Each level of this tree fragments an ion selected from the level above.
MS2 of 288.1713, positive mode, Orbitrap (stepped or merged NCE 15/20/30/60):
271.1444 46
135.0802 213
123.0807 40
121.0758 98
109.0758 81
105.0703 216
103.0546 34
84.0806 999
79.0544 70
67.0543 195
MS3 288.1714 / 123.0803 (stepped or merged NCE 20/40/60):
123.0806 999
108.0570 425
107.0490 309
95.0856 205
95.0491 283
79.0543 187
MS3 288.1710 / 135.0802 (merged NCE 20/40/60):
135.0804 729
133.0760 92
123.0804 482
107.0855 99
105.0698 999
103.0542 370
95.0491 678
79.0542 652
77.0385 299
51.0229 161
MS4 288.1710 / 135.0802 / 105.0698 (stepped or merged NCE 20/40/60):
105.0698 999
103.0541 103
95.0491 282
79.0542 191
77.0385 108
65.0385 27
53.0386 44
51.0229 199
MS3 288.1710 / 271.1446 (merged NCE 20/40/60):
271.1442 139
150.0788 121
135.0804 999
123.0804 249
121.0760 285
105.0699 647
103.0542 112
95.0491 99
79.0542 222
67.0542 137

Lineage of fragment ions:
C16H22N3O2+, minus C8H11N3O gives C8H11O+
C16H22N3O2+, minus C7H11N3O gives C9H11O+, minus CH2O gives C8H9+
C16H22N3O2+, minus H3N gives C16H19N2O2+
Question: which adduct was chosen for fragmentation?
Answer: [M+H]+
Question: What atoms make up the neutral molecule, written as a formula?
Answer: C16H21N3O2
Question: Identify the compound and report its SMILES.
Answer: Cc1ccc(C)c(OCc2nc(C3(N)CCCC3)no2)c1
Question: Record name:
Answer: 1-{5-[(2,5-dimethylphenoxy)methyl]-1,2,4-oxadiazol-3-yl}cyclopentan-1-amine
